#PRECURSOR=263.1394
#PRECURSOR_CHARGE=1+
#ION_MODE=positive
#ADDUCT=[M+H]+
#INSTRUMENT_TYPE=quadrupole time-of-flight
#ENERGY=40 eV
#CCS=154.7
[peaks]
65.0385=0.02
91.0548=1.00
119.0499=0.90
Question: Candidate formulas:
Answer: C7H18N8OS (-1.2 ppm), C14H18N2O3 (+1.5 ppm), C8H19N6O2P (+5.4 ppm), C7H15FN8O2 (+7.3 ppm), C14H18F4 (-8.9 ppm); 13 CHNOPSFCl formulas within 10 ppm
Question: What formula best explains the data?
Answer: C14H18N2O3
Question: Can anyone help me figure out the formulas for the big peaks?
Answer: 119.0499 C8H7O+; 91.0548 C7H7+
Question: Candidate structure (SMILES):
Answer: c1(C(=O)N2CCOC(C(=O)NC)C2)ccccc1C
